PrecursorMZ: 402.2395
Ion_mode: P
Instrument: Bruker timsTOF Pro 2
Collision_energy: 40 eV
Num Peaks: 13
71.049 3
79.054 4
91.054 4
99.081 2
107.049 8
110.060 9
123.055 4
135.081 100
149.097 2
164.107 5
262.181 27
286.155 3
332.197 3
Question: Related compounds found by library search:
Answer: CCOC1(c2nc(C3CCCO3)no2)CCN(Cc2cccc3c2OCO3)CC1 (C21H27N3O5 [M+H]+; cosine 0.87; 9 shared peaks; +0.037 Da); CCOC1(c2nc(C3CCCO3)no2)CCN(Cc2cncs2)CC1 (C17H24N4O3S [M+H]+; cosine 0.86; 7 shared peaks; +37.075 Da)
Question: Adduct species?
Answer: [M+H]+
Question: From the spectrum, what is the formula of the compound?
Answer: C22H31N3O4
Question: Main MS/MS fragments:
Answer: 262.181 C16H24NO2+, 164.107 C10H14NO+, 135.081 C9H11O+, 107.049 C7H7O+, 79.054 C6H7+
Question: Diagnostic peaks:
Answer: 91.054 = benzyl/tropylium
Question: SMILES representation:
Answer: CCOc1cccc(CN2CCC(OCC)(c3nc(C4CCCO4)no3)CC2)c1
